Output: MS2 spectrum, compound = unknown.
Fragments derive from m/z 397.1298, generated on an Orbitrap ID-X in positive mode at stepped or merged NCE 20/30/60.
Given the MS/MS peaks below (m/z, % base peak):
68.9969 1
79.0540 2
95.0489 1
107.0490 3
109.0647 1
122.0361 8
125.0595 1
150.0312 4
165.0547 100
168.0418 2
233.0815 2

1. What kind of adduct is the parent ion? [M+H]+
2. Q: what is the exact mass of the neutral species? 396.1209
3. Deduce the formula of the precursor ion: C22H21O7+
4. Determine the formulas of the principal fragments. 165.0547 C9H9O3+; 150.0312 C8H6O3+; 122.0361 C7H6O2+
5. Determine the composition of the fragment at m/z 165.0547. C9H9O3+
6. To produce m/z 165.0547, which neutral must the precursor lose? C13H12O4
7. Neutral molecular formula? C22H20O7
8. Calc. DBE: 13
9. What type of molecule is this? Organoheterocyclic compounds > Azaphilones
10. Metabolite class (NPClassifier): Polyketides > Chromanes > Azaphilones
11. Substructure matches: ester; ketone; phenol; methoxy; benzene ring
12. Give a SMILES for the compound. CC=CC1=CC2=CC(=O)C(C)(OC(=O)c3c(C)cc(O)cc3OC)C(=O)C2=CO1
13. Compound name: [7-methyl-6,8-dioxo-3-[(E)-prop-1-enyl]isochromen-7-yl] 4-hydroxy-2-methoxy-6-methylbenzoate
